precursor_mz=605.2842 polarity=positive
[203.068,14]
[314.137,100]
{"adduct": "[2M+Na]+", "formula": "C16H21NO4", "fragments": "314.137 C16H21NNaO4+", "groups": "carboxylic acid; amide; methoxy; benzene ring; piperidine", "name": "(2R)-1-[3-(4-methoxyphenyl)propanoyl]piperidine-2-carboxylic acid", "smiles": "C1CCCC(C(=O)O)N1C(=O)CCc1ccc(OC)cc1", "instrument": "Bruker timsTOF Pro 2", "collision_energy": "stepped 20/40/60 eV", "ccs": "221.8"}
